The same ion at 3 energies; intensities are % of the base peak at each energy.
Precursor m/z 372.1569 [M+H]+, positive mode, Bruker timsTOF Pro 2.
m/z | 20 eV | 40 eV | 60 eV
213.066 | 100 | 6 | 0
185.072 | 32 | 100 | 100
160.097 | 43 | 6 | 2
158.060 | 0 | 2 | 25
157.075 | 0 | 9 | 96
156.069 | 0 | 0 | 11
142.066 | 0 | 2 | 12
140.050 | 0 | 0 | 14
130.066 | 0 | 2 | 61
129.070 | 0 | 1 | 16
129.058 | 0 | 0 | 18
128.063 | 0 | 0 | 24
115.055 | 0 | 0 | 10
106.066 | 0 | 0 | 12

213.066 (C12H9N2O2+) dominates at low energy and 185.072 (C11H9N2O+) at high energy.
Write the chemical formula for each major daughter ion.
213.066 C12H9N2O2+; 185.072 C11H9N2O+; 160.097 C7H14NO3+; 157.075 C10H9N2+; 156.069 C10H8N2+; 106.066 C7H8N+
Top-ranked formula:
C19H21N3O5
2D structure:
C(C(=O)N1CC(O)CC(C(=O)OC)C1)n1nc(-c2ccccc2)ccc1=O
Any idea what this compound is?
methyl 5-hydroxy-1-[2-(6-oxo-3-phenyl-1,6-dihydropyridazin-1-yl)acetyl]piperidine-3-carboxylate
